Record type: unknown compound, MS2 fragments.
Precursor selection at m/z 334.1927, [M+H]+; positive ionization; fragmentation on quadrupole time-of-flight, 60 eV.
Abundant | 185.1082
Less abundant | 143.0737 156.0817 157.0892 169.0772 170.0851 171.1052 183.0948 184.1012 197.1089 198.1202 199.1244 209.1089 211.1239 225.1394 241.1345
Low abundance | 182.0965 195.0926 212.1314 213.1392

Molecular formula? C21H23N3O. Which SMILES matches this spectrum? CCc1cc(N2CCC(OCc3ccncc3)C2)c2ccccc2n1. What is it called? 2-ethyl-4-{3-[(pyridin-4-yl)methoxy]pyrrolidin-1-yl}quinoline.
